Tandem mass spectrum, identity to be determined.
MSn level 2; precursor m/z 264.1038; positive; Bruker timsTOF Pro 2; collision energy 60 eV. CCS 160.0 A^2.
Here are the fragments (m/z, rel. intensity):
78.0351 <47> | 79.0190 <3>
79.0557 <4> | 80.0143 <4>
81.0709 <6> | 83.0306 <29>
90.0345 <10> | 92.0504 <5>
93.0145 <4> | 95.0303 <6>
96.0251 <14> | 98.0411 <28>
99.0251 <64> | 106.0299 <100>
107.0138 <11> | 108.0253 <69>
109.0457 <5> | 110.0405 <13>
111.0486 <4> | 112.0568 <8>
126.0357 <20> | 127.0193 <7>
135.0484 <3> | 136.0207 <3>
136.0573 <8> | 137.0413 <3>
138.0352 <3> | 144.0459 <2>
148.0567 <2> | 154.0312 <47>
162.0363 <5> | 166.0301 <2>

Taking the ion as [M+H]+, the neutral mass is 264.1038 - 1.0073 = 263.0965 Da.
With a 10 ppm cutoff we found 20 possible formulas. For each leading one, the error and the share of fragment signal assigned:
C7H14FN7OS +0.3 ppm, 93%
C14H14FNO3 +2.9 ppm, 99%
C8H15FN5O2P +6.8 ppm, 99%
C7H11F2N7O2 +8.7 ppm, 99%
Equally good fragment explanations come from C14H14FNO3 and C7H11F2N7O2. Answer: C14H14FNO3, with +2.9 ppm error and RDBE 8.
What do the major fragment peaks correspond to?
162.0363 C9H5FNO+, loss of C5H10O2
154.0312 C7H5FNO2+, loss of C7H10O
136.0573 C8H7FN+, loss of C6H8O3
126.0357 C6H5FNO+, loss of C8H10O2
112.0568 C6H7FN+, loss of C8H8O3
110.0405 C6H5FN+, loss of C8H10O3
108.0253 C6H3FN+, loss of C8H12O3
95.0303 C6H4F+, loss of C8H11NO3
81.0709 C6H9+, loss of C8H6FNO3
It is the C14H14FNO3 compound drawn as O=C(CC1C=CCC1)Nc1cc(C(=O)O)ccc1F.
